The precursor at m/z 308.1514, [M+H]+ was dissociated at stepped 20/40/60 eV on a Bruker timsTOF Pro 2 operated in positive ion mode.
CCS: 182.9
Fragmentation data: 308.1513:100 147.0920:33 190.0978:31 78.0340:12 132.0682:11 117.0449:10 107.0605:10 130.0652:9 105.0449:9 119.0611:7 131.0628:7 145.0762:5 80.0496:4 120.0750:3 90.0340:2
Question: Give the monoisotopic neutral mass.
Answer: 307.1433
Question: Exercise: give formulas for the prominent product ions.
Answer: 190.0978 C10H12N3O+; 147.0920 C9H11N2+; 132.0682 C8H8N2+; 117.0449 C7H5N2+; 78.0340 C5H4N+
Question: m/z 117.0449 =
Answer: C7H5N2+
Question: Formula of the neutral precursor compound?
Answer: C17H17N5O
Question: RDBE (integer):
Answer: 12
Question: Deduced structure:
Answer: Cc1nc(C(=O)NC2CCN(c3cccnc3)C2)ccc1C#N
